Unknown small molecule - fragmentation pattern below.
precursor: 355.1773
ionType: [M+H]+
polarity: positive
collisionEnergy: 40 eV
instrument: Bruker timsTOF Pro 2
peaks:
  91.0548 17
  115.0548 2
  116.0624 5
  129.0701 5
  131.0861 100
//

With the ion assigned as [M+H]+, the free molecule has mass 355.1773 - 1.0073 = 354.1700.
52 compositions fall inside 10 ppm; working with C19H22N4O3 (+2.4 ppm; RDBE 11).
Reading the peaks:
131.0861 C10H11+, loss of C9H12N4O3
129.0701 C10H9+, loss of C9H14N4O3
116.0624 C9H8+, loss of C10H15N4O3
91.0548 C7H7+, loss of C12H16N4O3
Parts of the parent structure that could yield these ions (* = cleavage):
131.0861 *C1(c2ccccc2C)CC1
129.0701 *C1(c2ccccc2C)CC1
116.0624 *c1ccccc1C1(*)CC1
91.0548 *c1ccccc1C
Confirmed: Cc1ccccc1C1(C(=O)N2CC3COCC3(c3nnc(N)o3)C2)CC1 (C19H22N4O3).
